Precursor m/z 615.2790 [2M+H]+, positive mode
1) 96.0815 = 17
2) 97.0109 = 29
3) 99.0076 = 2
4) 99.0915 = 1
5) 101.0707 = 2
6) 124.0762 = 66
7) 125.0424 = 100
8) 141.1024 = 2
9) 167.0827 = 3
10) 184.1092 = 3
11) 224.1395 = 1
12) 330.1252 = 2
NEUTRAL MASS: 307.1354
FORMULA: C15H21N3O2S
SMILES: CCC(NC(=O)NC1CC(=O)N(C2CC2)C1)c1cccs1
INSTRUMENT: Bruker timsTOF Pro 2
COLLISION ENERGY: 60 eV
CCS: 238.7
